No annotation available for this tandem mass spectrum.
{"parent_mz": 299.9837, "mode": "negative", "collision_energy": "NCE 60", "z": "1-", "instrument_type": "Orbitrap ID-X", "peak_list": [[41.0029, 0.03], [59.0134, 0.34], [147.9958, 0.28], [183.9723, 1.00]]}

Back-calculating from [M-H]-, 299.9837 + 1.0073 yields a neutral mass of 300.9910 Da.
Even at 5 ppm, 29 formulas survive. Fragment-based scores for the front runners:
C12H9Cl2NO4 +0.4 ppm, 100%
C11H9ClNO5P +1.0 ppm, 100%
C7H6ClF2N3O6 -1.1 ppm, 100%
C6H6F3N5O2S2 -1.7 ppm, 100%
C12H4F4NO2P -2.0 ppm, 100%
Equal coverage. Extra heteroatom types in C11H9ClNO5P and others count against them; C12H9Cl2NO4 stands (+0.4 ppm, RDBE 8).
Annotated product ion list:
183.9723 C8H4Cl2N-, loss of C4H4O4
147.9958 C8H3ClN-, loss of C4H5ClO4
59.0134 C2H3O2-, loss of C10H5Cl2NO2; acetate or sugar cross-ring ion
41.0029 C2HO-, loss of C10H7Cl2NO3
Give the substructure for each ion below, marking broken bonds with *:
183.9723 *c1[nH]c2cc(Cl)cc(Cl)c2c1*
59.0134 *CC(=O)O
Which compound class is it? Indolecarboxylic acids and derivatives
Spectrum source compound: c12c(Cl)cc(Cl)cc1[nH]c(C(=O)O)c2CCC(=O)O, C12H9Cl2NO4.
